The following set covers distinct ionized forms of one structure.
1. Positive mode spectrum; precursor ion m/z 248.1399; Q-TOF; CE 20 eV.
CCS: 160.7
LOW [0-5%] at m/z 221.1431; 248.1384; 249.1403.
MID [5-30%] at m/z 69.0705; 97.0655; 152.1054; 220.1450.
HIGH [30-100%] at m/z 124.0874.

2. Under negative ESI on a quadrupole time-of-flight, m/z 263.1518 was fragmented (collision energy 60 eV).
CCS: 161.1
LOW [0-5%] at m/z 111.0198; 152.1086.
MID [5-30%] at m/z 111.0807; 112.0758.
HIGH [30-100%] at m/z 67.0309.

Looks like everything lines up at 264.1592 from 248.1399 as [M+H-NH3]+; 264.1591 from 263.1518 as [M-H]- neutral.
- Suggest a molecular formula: C13H20N4O2
- Formula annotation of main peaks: from the [M-H]- precursor, 112.0758 C6H10NO-; 67.0309 C3H3N2-
- Proposed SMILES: CC(Cn1cccn1)(NC(=O)C1CCCC1)C(N)=O
- Name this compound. 2-(cyclopentylformamido)-2-methyl-3-(1H-pyrazol-1-yl)propanamide
